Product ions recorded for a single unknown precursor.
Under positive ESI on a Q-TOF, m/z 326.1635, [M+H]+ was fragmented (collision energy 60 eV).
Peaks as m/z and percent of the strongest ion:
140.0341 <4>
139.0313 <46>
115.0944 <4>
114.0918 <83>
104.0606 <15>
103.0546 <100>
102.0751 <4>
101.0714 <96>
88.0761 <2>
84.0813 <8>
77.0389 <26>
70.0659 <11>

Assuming [M+H]+, what neutral mass results? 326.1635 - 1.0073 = 325.1562 Da.
Taking C16H24ClN3O2 from the 32 candidates at 10 ppm (+1.6 ppm error, RDBE 6).
Here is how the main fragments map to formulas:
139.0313 C8H8Cl+, loss of C8H17N3O2
114.0918 C6H12NO+, loss of C10H13ClN2O
103.0546 C8H7+, loss of C8H18ClN3O2
101.0714 C4H9N2O+, loss of C12H16ClNO
84.0813 C5H10N+, loss of C11H15ClN2O2
77.0389 C6H5+, loss of C10H20ClN3O2; phenyl
70.0659 C4H8N+, loss of C12H17ClN2O2
Output: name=1-[1-(3-chlorophenyl)ethyl]-3-methyl-3-[2-(morpholin-4-yl)ethyl]urea; formula=C16H24ClN3O2; smiles=CC(NC(=O)N(C)CCN1CCOCC1)c1cccc(Cl)c1
Remember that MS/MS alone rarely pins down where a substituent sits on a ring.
